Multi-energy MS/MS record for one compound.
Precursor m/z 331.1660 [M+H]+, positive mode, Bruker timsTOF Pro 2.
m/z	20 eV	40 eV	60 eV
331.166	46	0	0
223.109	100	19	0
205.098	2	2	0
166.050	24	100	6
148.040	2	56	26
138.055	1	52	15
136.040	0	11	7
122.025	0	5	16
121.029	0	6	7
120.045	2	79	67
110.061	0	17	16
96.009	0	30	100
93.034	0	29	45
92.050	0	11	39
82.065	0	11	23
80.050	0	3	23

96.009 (C4H2NO2+) becomes the base peak at high energy, while 223.109 (C11H15N2O3+) holds that role at low energy.
{"formula": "C18H22N2O4", "smiles": "Cc1ccccc1OC(C)CNC(=O)c1ncoc1C1CCCO1"}
